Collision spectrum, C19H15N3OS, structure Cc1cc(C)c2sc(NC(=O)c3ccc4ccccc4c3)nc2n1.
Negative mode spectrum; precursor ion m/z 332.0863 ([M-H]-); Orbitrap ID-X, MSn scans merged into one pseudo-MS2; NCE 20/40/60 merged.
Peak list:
strong (>30%): 177.036 [C8H7N3S-] 332.086 [C19H14N3OS-]
medium (5-30%): 57.975 176.029 [C8H6N3S-] 195.056
weak (<5%): 66.010 125.031 136.010
